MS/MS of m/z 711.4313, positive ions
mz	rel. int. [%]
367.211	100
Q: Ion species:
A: [2M+Na]+
Q: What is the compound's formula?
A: C19H28N4O2
Q: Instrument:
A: Bruker timsTOF Pro 2
Q: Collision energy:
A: 20 eV
Q: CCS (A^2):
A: 280.9
